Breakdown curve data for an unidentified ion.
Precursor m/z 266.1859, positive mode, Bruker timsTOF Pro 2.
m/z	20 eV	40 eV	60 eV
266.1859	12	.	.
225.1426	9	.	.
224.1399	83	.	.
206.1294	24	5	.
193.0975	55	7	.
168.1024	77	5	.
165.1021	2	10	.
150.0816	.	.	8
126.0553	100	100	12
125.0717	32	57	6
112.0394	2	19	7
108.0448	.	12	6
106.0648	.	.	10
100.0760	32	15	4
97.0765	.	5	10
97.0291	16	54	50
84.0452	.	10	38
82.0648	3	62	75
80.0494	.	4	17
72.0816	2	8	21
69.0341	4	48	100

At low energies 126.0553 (C6H8NO2+) dominates the spectrum; 69.0341 (C4H5O+) does so at high energies.
Which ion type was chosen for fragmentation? [M+H]+. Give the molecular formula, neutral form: C14H23N3O2. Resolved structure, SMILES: CCC(CC#N)NC(=O)C1(C(=O)N(C)C(C)C)CC1.
